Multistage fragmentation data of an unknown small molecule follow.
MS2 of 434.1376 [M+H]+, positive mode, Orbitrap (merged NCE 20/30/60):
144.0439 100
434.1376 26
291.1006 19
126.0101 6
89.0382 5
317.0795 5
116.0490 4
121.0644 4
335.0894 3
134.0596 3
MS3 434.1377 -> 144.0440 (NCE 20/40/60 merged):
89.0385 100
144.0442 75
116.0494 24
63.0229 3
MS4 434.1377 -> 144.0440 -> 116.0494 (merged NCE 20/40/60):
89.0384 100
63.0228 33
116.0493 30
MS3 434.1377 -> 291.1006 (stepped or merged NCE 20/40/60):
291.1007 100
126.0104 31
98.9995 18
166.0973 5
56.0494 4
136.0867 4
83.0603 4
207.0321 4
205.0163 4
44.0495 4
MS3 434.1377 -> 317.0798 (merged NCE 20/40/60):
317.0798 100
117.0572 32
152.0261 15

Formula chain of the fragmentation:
C23H21ClN5O2+ -(C14H15ClN4O)-> C9H6NO+ -(CO)-> C8H6N+
C23H21ClN5O2+ -(C9H5NO)-> C14H16ClN4O+
C23H21ClN5O2+ -(C8H7N)-> C15H14ClN4O2+
- Which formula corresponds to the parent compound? C23H20ClN5O2
- Top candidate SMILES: O=C(c1cc2ccccc2[nH]1)N1CCN(c2ccc(=O)n(-c3ccc(Cl)cc3)n2)CC1
- Identify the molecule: 2-(4-CHLOROPHENYL)-6-[4-(1H-INDOLE-2-CARBONYL)PIPERAZIN-1-YL]-2,3-DIHYDROPYRIDAZIN-3-ONE
